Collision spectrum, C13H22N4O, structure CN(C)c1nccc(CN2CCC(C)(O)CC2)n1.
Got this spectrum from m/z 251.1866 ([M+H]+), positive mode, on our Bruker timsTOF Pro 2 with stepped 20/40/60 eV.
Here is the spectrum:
**30-100%** 251.187 [C13H23N4O+]	233.177 [C13H21N4+]	165.115 [C8H13N4+]	137.095
**5-30%** 128.108 [C7H14NO+]	122.072 [C6H8N3+]	110.098 [C7H12N+]	94.053 [C5H6N2+]
CCS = 158.4
